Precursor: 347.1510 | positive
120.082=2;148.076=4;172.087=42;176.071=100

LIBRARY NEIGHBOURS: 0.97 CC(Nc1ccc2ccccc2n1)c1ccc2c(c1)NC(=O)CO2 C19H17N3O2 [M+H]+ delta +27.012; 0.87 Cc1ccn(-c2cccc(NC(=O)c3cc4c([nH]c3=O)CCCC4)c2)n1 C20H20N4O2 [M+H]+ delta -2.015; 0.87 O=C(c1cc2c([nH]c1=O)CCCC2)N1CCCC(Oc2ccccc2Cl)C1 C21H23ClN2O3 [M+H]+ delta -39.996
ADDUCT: [M+H]+
CANDIDATE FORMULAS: C17H19FN4O3 (-1.1 ppm), C11H27ClN4O4S (-1.2 ppm), C20H18N4O2 (+2.2 ppm), C10H24FN4O6P (+5.7 ppm); 73 CHNOPSFCl formulas within 10 ppm
FORMULA: C20H18N4O2
RDBE: 14
SMILES: O=C(Nc1ccc(-c2ccccc2)nn1)c1cc2c([nH]c1=O)CCCC2
INSTRUMENT: Bruker timsTOF Pro 2
COLLISION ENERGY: 40 eV
CCS: 186.8
